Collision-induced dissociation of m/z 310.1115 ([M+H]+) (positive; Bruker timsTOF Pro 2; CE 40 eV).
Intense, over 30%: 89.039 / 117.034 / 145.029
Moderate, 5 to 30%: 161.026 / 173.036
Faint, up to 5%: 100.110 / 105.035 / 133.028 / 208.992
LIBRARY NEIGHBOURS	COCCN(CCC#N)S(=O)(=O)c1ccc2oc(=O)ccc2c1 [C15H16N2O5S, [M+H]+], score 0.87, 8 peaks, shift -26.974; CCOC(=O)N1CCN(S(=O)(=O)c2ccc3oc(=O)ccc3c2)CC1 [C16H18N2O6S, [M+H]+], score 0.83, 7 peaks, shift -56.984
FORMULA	C15H19NO4S
FRAGMENTS	145.029 C9H5O2+; 117.034 C8H5O+
RDBE	7
GROUPS	sulfonamide, benzene ring
SMILES	CCCN(CCC)S(=O)(=O)c1ccc2oc(=O)ccc2c1
